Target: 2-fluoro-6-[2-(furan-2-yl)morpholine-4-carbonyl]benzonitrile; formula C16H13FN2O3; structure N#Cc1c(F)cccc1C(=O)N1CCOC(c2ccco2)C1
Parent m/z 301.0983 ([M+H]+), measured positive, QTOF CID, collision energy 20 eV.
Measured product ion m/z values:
strong (>30%): 148.0198 153.0790 301.0992 219.0570 192.0459 191.0621
medium (5-30%): 283.0887 233.0732 136.0762 230.0621 147.0359 273.1044 95.0497 122.0604 205.0780
weak (<5%): 108.0815 109.0530 72.0450 202.0671 83.0498
Collision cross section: 163.2
